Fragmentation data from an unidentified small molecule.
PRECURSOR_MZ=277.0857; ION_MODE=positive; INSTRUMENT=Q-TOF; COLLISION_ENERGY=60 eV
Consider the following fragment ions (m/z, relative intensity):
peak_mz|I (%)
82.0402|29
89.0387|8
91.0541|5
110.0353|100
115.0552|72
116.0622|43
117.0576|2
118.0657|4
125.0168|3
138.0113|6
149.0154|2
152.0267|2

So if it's [M+H]+, the molecule itself is 277.0857 - 1.0073 = 276.0784 Da.
We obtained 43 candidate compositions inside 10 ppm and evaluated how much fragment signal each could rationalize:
C8H10F2N6O3 +0.6 ppm, 99%
C13H13ClN4O +2.3 ppm, 100%
C12H13N4O2P +2.9 ppm, 100%
C14H8N6O +8.9 ppm, 99%
C9H17N4O2PS -9.3 ppm, 100%
Fragment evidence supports C13H13ClN4O and C12H13N4O2P equally; accepted formula C13H13ClN4O at +2.3 ppm with RDBE 9.
Annotated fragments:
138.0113 C7H5ClN+, loss of C6H9N3O
118.0657 C8H8N+, loss of C5H6ClN3O
116.0622 C9H8+, loss of C4H6ClN4O
115.0552 C9H7+, loss of C4H7ClN4O
110.0353 C4H4N3O+, loss of C9H10ClN
89.0387 C7H5+, loss of C6H9ClN4O
82.0402 C3H4N3+, loss of C10H10ClNO
Product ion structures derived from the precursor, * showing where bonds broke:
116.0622 *c1cccc(C2(*)CC2)c1
115.0552 *c1cccc(C2(*)CC2)c1
110.0353 *C(=O)Nc1cn[nH]c1
82.0402 *Nc1cn[nH]c1
Solution: 3-[1-(3-chlorophenyl)cyclopropyl]-1-(1H-pyrazol-4-yl)urea (C13H13ClN4O), SMILES O=C(Nc1cn[nH]c1)NC1(c2cccc(Cl)c2)CC1.
